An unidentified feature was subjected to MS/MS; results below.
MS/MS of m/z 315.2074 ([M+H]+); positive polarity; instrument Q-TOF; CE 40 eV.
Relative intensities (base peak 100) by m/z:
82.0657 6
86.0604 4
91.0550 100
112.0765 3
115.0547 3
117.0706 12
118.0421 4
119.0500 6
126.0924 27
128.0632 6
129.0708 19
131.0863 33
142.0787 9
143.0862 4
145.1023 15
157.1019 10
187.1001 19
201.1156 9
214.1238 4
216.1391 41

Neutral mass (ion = [M+H]+): 315.2074 - 1.0073 = 314.2001 Da.
Filtering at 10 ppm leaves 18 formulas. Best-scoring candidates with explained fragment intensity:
C19H26N2O2 +2.2 ppm, 100%
C14H27ClN6 +4.9 ppm, 57%
C12H23FN8O +7.1 ppm, 89%
Fragment-based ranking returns C19H26N2O2; error = +2.2 ppm, RDBE = 8.
Interpreting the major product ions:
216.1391 C14H18NO+, loss of C5H9NO
187.1001 C12H13NO+, loss of C7H14NO
131.0863 C10H11+, loss of C9H16N2O2
126.0924 C7H12NO+, loss of C12H15NO
91.0550 C7H7+, loss of C12H20N2O2; benzyl/tropylium
Substructure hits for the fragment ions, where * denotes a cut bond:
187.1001 *C(=O)c1ccc(CN2CCCC2)cc1
126.0924 *N1CCOCC1C1CC1
91.0550 *Cc1ccc(*)cc1
These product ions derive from O=C(c1ccc(CN2CCCC2)cc1)N1CCOCC1C1CC1, molecular formula C19H26N2O2.
Stereochemistry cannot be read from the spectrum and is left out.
